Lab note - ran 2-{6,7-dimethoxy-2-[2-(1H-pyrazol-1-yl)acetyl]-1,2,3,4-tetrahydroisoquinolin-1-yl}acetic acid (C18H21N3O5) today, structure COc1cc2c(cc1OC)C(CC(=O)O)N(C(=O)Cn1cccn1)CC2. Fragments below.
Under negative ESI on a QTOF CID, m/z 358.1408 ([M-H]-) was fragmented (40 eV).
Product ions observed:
	162.069 [1000]
	147.045 [880]
	250.110 [176]
	177.092 [90]
	314.153 [38]
	146.036 [28]
Collision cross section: 186.9
